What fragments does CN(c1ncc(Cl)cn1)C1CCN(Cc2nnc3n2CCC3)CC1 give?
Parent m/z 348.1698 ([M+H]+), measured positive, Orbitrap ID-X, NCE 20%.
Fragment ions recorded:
picco 96.0806: 0.20 / picco 196.0635: 0.30 / picco 205.1448: 0.21 / picco 239.1058: 1.00 / picco 348.1694: 0.61
